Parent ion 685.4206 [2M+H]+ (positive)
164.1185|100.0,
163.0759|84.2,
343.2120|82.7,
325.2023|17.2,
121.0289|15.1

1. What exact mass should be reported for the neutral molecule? 342.2056
2. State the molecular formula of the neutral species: C19H26N4O2
3. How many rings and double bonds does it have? 9
4. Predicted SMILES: CCCOc1ccc(C(=O)NCCc2nnc3n2CCCCC3)cc1
5. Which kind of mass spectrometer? Bruker timsTOF Pro 2
6. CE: 60 eV
7. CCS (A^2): 266.0
